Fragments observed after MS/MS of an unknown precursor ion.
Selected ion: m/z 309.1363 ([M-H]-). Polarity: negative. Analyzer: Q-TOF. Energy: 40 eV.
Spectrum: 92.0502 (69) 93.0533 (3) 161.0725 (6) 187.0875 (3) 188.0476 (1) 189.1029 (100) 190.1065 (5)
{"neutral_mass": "310.1430", "fragments": "189.1029 C11H13N2O-, 161.0725 C9H9N2O-, 92.0502 C6H6N-", "formula": "C17H18N4O2", "name": "N2-phenyl-N1-(pyridin-4-yl)pyrrolidine-1,2-dicarboxamide", "smiles": "O=C(Nc1ccccc1)C1CCCN1C(=O)Nc1ccncc1"}
